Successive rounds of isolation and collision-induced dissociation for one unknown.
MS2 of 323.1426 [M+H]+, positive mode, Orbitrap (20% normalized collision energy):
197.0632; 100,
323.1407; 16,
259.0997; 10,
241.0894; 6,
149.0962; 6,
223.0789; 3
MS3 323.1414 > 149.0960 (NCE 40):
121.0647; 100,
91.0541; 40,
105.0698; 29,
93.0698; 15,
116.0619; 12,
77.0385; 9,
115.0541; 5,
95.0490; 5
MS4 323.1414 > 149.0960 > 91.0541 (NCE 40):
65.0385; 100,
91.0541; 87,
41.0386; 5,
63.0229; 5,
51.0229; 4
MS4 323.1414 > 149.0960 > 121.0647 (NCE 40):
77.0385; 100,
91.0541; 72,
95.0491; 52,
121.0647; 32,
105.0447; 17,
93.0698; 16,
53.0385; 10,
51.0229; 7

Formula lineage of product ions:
C16H23N2O3S+ -(C6H10N2O2S)-> C10H13O+ -(C3H6O)-> C7H7+
C16H23N2O3S+ -(C6H10N2O2S)-> C10H13O+ -(C2H4)-> C8H9O+
- Which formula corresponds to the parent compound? C16H22N2O3S
- Best-matching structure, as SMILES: CCOc1ccc(C(C)(C)C)cc1S(=O)(=O)n1ccc(C)n1
